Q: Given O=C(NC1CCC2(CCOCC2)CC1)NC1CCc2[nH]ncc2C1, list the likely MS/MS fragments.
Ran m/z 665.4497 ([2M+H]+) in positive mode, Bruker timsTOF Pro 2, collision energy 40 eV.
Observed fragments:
Ion m/z,RelativeIntensity %,Ion
333.230,100,C18H29N4O2+
170.154,2,C10H20NO+
138.103,8,C7H12N3+
121.077,3,C7H9N2+
